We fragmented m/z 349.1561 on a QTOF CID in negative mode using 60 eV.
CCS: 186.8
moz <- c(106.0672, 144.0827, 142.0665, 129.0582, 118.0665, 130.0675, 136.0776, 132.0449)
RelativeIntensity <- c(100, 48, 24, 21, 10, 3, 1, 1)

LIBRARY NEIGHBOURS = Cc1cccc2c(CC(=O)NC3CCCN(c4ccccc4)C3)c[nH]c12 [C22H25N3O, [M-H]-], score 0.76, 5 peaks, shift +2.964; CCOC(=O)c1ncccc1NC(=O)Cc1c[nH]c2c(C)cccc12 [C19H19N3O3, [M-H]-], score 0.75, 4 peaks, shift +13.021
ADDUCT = [M-H]-
FORMULA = C21H22N2O3
FRAGMENTS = 144.0827 C10H10N-; 142.0665 C10H8N-; 130.0675 C9H8N-; 129.0582 C9H7N-; 118.0665 C8H8N-; 106.0672 C7H8N-
SMILES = CC(=O)OCCc1cccc(NC(=O)Cc2c[nH]c3cccc(C)c23)c1
